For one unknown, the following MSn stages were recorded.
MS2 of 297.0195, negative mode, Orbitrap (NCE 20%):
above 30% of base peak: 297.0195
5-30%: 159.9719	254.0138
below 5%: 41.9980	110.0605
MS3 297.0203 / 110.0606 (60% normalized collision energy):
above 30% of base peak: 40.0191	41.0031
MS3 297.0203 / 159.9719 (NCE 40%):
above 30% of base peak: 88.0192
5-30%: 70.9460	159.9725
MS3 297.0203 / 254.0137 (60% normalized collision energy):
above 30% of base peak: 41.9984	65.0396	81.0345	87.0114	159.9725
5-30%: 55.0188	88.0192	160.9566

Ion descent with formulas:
C13H11Cl2N2O2-, minus C7H3Cl2NO gives C6H8NO-
C13H11Cl2N2O2-, minus C7H7NO2 gives C6H4Cl2N-
C13H11Cl2N2O2-, minus CHNO gives C12H10Cl2NO-
1. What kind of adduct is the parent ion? [M-H]-
2. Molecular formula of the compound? C13H12Cl2N2O2
3. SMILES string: CC1(C2CC2)NC(=O)N(c2cc(Cl)cc(Cl)c2)C1=O
